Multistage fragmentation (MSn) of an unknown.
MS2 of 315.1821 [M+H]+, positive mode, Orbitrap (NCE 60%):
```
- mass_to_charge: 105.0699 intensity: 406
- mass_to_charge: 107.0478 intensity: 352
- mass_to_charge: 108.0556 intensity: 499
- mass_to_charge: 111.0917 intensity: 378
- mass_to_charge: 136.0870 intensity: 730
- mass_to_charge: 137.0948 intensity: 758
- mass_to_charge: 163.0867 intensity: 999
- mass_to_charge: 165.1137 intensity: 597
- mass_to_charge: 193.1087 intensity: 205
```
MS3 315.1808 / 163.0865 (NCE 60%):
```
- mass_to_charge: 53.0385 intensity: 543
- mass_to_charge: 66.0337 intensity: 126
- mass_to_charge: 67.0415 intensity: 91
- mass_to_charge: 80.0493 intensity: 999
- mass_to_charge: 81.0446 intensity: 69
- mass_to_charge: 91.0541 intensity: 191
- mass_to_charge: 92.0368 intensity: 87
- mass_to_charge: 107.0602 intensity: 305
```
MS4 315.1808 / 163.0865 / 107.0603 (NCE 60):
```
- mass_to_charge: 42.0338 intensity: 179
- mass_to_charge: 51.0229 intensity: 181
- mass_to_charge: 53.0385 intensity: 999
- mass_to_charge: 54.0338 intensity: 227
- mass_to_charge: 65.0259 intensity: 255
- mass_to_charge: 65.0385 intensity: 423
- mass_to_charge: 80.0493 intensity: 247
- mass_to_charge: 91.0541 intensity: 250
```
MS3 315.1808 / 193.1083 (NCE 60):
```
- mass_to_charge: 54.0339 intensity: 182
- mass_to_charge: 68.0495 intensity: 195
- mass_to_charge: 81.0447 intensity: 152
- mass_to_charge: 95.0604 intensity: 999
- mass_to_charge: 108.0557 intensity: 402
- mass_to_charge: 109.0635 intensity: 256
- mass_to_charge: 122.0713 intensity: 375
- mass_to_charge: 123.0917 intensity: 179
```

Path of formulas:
C17H23N4O2+, minus C8H12N2O gives C9H11N2O+, minus C3H4O gives C6H7N2+
C17H23N4O2+, minus C8H10O gives C9H13N4O+
FORMULA: C17H22N4O2
SMILES: c1(C)nn(CC)cc1C=NNC(=O)COc1cccc(C)c1C
